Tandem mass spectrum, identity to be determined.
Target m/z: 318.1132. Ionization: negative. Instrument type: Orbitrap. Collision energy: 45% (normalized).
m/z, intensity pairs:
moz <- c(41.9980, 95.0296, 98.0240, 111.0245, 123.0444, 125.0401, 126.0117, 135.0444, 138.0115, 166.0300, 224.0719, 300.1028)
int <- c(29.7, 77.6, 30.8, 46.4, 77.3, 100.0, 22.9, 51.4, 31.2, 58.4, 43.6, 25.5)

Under [M-H]-, neutral M equals 318.1132 + 1.0073 = 319.1205 Da.
At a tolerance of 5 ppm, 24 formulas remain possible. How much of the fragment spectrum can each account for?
C10H15F2N7O3 +0.1 ppm, 96%
C11H19FN5O3P -1.5 ppm, 96%
C17H18FNO4 -4.7 ppm, 100%
Formula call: C17H18FNO4 | -4.7 ppm | RDBE 9
Here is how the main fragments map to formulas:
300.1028 C17H15FNO3-, loss of water (H2O)
135.0444 C8H7O2-, loss of C9H10FNO2
123.0444 C7H7O2-, loss of C10H10FNO2
98.0240 C4H4NO2-, loss of C13H13FO2
95.0296 C6H4F-, loss of C11H13NO4
41.9980 CNO-, loss of C16H17FO3; cyanate
For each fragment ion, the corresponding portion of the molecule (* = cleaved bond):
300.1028 *C1(CNC(=O)c2ccc(OC)c(F)c2)CCCc2occc21
135.0444 *C1(O)CCCc2occc21
95.0296 *c1ccc(*)c(F)c1
Note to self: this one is COc1ccc(C(=O)NCC2(O)CCCc3occc32)cc1F, C17H18FNO4.
Any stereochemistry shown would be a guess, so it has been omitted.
